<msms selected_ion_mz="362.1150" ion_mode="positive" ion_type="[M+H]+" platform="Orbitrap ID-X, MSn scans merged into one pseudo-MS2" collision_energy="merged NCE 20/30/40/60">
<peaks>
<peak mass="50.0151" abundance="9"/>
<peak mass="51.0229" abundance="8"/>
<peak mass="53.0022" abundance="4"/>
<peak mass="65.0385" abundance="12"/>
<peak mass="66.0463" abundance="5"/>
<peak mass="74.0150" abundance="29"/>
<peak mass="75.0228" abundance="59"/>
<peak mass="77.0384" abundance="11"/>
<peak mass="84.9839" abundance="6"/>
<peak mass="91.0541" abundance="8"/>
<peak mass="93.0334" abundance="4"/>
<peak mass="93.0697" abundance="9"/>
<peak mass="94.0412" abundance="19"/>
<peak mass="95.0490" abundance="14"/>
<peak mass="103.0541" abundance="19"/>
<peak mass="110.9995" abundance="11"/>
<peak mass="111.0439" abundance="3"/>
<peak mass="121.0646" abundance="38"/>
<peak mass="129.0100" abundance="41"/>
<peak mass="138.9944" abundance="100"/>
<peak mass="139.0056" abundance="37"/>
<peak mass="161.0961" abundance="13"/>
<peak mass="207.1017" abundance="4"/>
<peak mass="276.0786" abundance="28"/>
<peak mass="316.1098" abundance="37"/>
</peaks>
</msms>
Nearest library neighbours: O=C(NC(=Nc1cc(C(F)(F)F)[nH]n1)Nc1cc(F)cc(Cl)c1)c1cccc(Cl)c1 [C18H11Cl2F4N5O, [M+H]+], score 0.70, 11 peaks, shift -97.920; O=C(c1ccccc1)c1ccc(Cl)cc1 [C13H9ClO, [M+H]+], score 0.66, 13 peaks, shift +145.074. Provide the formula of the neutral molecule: C19H20ClNO4. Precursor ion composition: C19H21ClNO4+. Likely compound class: Phenoxyacetic acid derivatives. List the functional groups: carboxylic acid, amide, benzene ring, aryl chloride. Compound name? bezafibrate. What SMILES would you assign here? CC(C)(Oc1ccc(CCNC(=O)c2ccc(Cl)cc2)cc1)C(=O)O.
